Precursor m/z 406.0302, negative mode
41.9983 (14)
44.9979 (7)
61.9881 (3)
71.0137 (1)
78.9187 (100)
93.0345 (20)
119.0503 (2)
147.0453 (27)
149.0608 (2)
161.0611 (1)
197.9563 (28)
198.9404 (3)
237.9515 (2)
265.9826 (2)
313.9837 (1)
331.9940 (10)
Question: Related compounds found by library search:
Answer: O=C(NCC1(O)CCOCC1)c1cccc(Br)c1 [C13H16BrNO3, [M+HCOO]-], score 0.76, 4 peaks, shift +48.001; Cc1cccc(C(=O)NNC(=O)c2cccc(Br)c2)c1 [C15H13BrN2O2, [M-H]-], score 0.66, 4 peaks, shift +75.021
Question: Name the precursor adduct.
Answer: [M+HCOO]-
Question: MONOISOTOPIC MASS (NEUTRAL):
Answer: 361.0314
Question: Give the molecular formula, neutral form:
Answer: C17H16BrNO3
Question: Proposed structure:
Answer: O=C(NCC1(O)CCOc2ccccc21)c1cccc(Br)c1
Question: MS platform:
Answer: Orbitrap ID-X
Question: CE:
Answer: 60% (normalized)
